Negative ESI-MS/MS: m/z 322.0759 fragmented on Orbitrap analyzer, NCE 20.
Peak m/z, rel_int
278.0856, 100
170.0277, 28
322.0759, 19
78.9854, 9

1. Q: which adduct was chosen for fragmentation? [M-H]-
2. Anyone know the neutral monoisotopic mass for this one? 323.0827
3. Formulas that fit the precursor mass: C11H13F4N5S (+1.2 ppm), C15H17NO5S (+1.3 ppm), C10H15ClF5N3O (+2.5 ppm), C9H18N5O4PS (+4.5 ppm); 31 CHNOPSFCl formulas within 5 ppm
4. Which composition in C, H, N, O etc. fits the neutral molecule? C15H17NO5S
5. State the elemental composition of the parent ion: C15H16NO5S-
6. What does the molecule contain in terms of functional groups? carboxylic acid, amide, sulfone, benzene ring
7. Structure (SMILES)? CS(=O)(=O)c1cc(NC(=O)CC2C=CCC2)cc(C(=O)O)c1
